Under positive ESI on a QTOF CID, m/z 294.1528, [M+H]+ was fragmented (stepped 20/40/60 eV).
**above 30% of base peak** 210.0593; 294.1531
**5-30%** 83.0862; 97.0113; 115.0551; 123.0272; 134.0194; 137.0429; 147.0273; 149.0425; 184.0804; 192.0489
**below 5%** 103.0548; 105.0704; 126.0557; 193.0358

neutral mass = 293.1449
formula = C16H23NO2S
groups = amide, alcohol, pyrrolidine, thiophene
smiles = CC(C)(C(=O)N1CC(CO)C(c2ccsc2)C1)C1CC1
